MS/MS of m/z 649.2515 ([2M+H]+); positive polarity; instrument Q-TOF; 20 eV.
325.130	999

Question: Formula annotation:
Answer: C17H16N4O3
Question: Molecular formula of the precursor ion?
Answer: C34H33N8O6+
